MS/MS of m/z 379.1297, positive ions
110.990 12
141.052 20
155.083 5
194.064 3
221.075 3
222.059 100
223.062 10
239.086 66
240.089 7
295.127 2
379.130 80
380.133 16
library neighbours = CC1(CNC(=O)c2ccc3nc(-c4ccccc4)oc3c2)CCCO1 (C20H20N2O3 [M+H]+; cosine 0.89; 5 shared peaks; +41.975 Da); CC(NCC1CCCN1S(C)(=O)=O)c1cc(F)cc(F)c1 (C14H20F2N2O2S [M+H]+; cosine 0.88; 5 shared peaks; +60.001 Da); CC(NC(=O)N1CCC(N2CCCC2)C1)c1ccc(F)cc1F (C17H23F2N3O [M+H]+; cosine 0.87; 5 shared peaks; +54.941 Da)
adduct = [M+H]+
formula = C19H20F2N2O2S
smiles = CC(NC(=O)C1CCCN(C(=O)c2cccs2)C1)c1ccc(F)cc1F
instrument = Bruker timsTOF Pro 2
collision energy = 20 eV
ccs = 187.4
